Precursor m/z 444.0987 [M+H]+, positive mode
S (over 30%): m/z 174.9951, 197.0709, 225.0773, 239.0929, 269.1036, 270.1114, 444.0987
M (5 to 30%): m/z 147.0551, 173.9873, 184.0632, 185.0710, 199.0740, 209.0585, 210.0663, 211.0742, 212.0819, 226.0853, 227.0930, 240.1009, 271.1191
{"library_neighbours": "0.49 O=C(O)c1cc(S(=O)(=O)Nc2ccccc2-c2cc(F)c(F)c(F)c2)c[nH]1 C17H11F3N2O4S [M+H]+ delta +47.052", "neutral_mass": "443.0916", "formula": "C21H19Cl2N5O2", "class": "Indazoles", "groups": "alcohol; benzene ring; pyridine; pyrazole; aryl chloride", "smiles": "CC(Oc1ccc2[nH]nc(C=Cc3cnn(CCO)c3)c2c1)c1c(Cl)cncc1Cl", "instrument": "Orbitrap ID-X", "collision_energy": "stepped or merged NCE 20/45/60"}
